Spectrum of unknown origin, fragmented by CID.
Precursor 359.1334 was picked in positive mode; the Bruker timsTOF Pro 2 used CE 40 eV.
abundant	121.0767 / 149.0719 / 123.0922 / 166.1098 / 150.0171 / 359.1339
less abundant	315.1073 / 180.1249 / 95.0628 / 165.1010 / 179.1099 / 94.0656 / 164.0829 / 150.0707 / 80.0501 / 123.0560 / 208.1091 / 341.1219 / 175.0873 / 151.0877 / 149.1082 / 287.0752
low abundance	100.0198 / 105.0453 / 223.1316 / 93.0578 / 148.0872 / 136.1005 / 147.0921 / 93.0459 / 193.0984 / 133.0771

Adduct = [M+H]+
Formula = C15H17F3N4O3
Smiles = CC1Cc2c(nn(C)c2C(=O)NCc2cc(C(F)(F)F)no2)C(C)O1
